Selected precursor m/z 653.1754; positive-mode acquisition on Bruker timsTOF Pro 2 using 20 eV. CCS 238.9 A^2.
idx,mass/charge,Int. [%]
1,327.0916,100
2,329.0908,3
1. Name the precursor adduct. [2M+H]+
2. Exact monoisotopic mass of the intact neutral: 326.0837
3. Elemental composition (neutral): C16H14N4O2S
4. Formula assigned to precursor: C32H29N8O4S2+
